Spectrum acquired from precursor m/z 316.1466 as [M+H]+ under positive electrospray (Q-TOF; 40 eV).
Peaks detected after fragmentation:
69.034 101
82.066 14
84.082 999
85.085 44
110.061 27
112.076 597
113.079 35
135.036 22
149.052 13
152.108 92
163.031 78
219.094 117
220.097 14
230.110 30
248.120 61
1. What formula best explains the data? C17H18FN3O2
2. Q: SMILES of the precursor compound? N#Cc1cc(NC(=O)C2CCCN(C(=O)C3CC3)C2)ccc1F
